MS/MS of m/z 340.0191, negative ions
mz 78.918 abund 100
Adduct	[M-H]-
Formula	C14H16BrNO4
Fragments	78.918 Br-
Smiles	c1c(C(=O)O)cc(Br)cc1C(=O)NC1(C)CCCOC1
Instrument	Bruker timsTOF Pro 2
Collision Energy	40 eV
Ccs	179.5
